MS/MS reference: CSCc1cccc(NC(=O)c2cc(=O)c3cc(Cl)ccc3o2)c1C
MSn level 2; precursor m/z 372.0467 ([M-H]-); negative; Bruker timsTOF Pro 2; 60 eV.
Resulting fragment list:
| m/z | rel. int. |
|---|---|
| 75.0243 | 49 |
| 111.0010 | 437 |
| 115.0185 | 195 |
| 135.0000 | 71 |
| 143.0141 | 999 |
| 178.9913 | 707 |
Ion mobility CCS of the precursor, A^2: 192.4
